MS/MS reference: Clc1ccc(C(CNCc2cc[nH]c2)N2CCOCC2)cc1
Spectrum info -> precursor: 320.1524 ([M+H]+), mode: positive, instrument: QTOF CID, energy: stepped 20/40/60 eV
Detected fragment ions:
80.0501;1000 C5H6N+,
88.0761;269 C4H10NO+,
119.0735;275 C8H9N+,
154.0426;344 C8H9ClN+,
204.0580;892 C12H11ClN+,
224.0847;297 C12H15ClNO+,
233.0844;267 C13H14ClN2+,
241.1104;724 C12H18ClN2O+
Ion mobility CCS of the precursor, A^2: 250.9
